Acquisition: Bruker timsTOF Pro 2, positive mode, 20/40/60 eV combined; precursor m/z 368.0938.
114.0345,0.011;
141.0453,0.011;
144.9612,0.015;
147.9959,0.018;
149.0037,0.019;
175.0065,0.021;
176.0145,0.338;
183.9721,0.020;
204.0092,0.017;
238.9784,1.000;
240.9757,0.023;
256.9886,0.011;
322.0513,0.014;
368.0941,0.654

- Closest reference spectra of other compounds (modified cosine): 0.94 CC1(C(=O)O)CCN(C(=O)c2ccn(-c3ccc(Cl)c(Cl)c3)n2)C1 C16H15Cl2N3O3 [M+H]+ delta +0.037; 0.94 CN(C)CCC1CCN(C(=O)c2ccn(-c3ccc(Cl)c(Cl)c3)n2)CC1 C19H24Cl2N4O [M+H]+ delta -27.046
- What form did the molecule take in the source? [M+H]+
- What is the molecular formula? C17H19Cl2N3O2
- Interpreted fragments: 238.9784 C10H5Cl2N2O+
- Report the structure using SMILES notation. CCOCC1CCN(C(=O)c2ccn(-c3ccc(Cl)c(Cl)c3)n2)C1
